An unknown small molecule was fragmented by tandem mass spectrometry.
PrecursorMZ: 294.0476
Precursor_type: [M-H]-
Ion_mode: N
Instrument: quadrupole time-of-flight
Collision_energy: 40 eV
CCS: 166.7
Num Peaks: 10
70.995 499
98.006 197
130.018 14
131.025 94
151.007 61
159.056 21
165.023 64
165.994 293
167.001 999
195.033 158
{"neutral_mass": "295.0546", "formula": "C13H14ClN3OS", "groups": "amide, aniline nitrogen, benzene ring, thiazole, aryl chloride", "smiles": "CCNc1ccc(Cl)cc1NC(=O)c1scnc1C"}
